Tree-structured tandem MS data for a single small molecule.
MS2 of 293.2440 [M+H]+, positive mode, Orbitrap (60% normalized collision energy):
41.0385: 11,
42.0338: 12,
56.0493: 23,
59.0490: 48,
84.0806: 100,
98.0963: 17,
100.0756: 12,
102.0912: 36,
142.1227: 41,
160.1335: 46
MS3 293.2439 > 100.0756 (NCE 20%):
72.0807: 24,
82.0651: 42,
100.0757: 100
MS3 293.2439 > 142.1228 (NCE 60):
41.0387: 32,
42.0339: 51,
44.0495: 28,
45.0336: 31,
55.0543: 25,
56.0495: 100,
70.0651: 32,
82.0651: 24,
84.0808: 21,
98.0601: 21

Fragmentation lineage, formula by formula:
C14H33N2O4+ -(C9H23NO3)-> C5H10NO+
C14H33N2O4+ -(C6H17NO3)-> C8H16NO+
Q: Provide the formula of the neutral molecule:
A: C14H32N2O4
Q: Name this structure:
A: N,N,N',N'-Tetrakis(2-hydroxypropyl)ethylenediamine
Q: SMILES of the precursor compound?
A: CC(O)CN(CCN(CC(C)O)CC(C)O)CC(C)O
